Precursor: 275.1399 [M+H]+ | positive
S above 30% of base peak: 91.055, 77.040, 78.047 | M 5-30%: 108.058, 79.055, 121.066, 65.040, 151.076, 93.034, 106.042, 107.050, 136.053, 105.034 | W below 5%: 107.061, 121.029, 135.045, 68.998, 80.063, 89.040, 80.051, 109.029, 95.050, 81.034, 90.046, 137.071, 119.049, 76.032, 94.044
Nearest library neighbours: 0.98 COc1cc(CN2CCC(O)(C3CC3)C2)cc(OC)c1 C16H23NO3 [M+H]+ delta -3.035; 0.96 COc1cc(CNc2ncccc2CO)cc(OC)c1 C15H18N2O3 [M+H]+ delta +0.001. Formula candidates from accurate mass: C13H23O4P (-2.8 ppm), C15H18N2O3 (+3.2 ppm), C9H19N6O2P (+7.0 ppm); 19 CHNOPSFCl formulas within 10 ppm. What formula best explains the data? C15H18N2O3. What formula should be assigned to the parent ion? C15H19N2O3+. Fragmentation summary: 151.076 C9H11O2+, 121.066 C8H9O+, 108.058 C7H8O+, 93.034 C6H5O+, 91.055 C7H7+, 79.055 C6H7+, 78.047 C6H6+, 77.040 C6H5+. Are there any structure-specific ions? 91.055 = benzyl/tropylium; 77.040 = phenyl. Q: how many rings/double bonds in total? 8. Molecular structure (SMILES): c1c(OC)cc(CNc2ccc(CO)cn2)cc1OC. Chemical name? (6-{[(3,5-dimethoxyphenyl)methyl]amino}pyridin-3-yl)methanol. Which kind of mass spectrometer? Bruker timsTOF Pro 2. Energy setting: 60 eV. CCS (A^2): 166.0.
